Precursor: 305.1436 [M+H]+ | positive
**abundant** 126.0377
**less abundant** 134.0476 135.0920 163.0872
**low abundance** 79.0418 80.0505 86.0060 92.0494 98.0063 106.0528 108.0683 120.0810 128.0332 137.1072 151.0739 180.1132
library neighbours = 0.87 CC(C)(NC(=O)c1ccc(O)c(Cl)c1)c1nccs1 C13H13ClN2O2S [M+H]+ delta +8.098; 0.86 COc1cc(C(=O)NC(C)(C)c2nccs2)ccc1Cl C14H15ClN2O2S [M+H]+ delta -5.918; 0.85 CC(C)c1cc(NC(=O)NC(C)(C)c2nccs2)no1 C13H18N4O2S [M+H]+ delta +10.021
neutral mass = 304.1358
candidate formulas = C11H23ClF2N2O3 (-0.7 ppm), C15H20N4OS (+1.8 ppm), C9H22F2N4O3S (-5.7 ppm), C12H24N4OS2 (-9.3 ppm); 31 CHNOPSFCl formulas within 10 ppm
formula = C15H20N4OS
fragments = 163.0872 C9H11N2O+; 134.0476 C7H6N2O+; 126.0377 C6H8NS+
groups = urea; pyridine; thiazole
smiles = CCC(NC(=O)NC(C)(C)c1nccs1)c1ccncc1
instrument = Bruker timsTOF Pro 2
collision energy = 40 eV
ccs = 169.5
